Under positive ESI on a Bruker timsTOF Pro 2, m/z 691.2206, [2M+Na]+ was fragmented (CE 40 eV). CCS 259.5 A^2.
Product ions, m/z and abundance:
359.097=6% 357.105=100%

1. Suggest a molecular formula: C17H19FN2O2S
